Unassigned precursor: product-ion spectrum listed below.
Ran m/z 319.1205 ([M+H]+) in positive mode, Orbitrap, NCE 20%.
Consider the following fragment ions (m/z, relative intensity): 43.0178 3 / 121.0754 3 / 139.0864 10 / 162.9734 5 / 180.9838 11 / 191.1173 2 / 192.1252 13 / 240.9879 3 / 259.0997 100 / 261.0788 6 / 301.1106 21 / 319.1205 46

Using [M+H]+, the arithmetic 319.1205 - 1.0073 gives 318.1132 Da for M.
5 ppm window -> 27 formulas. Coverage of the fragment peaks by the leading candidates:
C16H19N2O3P -0.3 ppm, 87%
C17H19ClN2O2 -0.9 ppm, 87%
C15H15FN4O3 +1.3 ppm, 87%
C12H16F2N4O4 -2.3 ppm, 87%
Fragment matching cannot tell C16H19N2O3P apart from C17H19ClN2O2; the correct formula is C17H19ClN2O2 (-0.9 ppm, RDBE 9).
Top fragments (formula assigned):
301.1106 C17H18ClN2O+, loss of water (H2O)
261.0788 C14H14ClN2O+, loss of C3H6O
259.0997 C15H16ClN2+, loss of C2H4O2
192.1252 C11H16N2O+, loss of C6H4ClO
139.0864 C7H11N2O+, loss of C10H9ClO
121.0754 C7H9N2+, loss of C10H11ClO2
Substructures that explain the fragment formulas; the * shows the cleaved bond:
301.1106 *C1(C)Cc2n[nH]c(C)c2C(c2ccc(Cl)cc2)C1C(C)=O
259.0997 *C1C(c2ccc(Cl)cc2)c2c(n[nH]c2C)CC1(*)C
192.1252 *C1c2c(n[nH]c2C)CC(*)(C)C1C(C)=O
139.0864 *c1c(CC(*)(C)O)n[nH]c1C
Record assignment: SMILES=CC(=O)C1C(c2ccc(Cl)cc2)c2c(n[nH]c2C)CC1(C)O; formula=C17H19ClN2O2
Stereoisomers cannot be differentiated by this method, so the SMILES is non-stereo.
